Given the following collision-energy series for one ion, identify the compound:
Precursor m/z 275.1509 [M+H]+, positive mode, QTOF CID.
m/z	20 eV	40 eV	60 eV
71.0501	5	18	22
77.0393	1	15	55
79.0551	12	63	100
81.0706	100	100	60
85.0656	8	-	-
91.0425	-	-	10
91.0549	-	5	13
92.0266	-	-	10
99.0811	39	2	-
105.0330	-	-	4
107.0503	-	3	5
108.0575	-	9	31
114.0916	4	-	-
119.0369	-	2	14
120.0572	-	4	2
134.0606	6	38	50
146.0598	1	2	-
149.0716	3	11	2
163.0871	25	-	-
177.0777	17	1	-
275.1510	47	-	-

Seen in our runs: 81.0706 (C6H9+) tops the low-energy scan, 79.0551 (C6H7+) tops the high-energy scan.
Dominant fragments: 177.0777 C8H9N4O+; 119.0369 C5H3N4+; 108.0575 C5H6N3+; 99.0811 C6H11O+; 91.0549 C7H7+; 81.0706 C6H9+; 79.0551 C6H7+; 77.0393 C6H5+. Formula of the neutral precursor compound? C14H18N4O2. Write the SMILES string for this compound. COc1cccc(-c2nnn(CCC3CCCO3)n2)c1.
